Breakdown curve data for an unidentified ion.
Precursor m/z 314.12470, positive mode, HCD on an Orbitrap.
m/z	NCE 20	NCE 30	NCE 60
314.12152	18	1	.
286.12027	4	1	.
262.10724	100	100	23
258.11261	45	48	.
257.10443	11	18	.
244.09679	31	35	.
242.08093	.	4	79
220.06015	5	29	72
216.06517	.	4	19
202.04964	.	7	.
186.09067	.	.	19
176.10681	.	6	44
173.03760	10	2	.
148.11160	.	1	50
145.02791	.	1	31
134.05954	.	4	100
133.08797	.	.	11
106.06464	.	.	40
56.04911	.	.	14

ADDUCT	[M+H]+
FORMULA	C15H15N5O3
SMILES	n1nc(C(=O)c2c(O)c3cc(C(C)C)ccc3n(C)c2=O)n[nH]1
